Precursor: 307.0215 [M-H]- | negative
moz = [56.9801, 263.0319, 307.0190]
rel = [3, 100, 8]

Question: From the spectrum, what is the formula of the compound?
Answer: C13H12N2O3S2
Question: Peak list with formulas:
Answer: 263.0319 C12H11N2OS2-
Question: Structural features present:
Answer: carboxylic acid; amide; thiophene
Question: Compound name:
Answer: 5-[N-(2-thienylacetyl)ethanehydrazonoyl]-2-thiophenecarboxylic acid
Question: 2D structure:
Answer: CC(=NNC(=O)Cc1cccs1)c1ccc(C(=O)O)s1
Question: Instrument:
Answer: Orbitrap ID-X
Question: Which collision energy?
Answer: NCE 15
